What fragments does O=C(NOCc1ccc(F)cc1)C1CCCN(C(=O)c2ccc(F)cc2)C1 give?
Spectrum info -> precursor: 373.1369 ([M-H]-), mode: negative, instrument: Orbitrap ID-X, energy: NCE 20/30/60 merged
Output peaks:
strong [>30%]: m/z 95.0300; 373.1371; 125.0405; 41.9982; 264.0914
medium [5-30%]: m/z 123.0250; 138.0359; 93.0344
weak [<5%]: m/z 108.0456; 139.0200; 164.0519; 247.0889; 103.0190; 80.0502; 263.0839; 234.0936
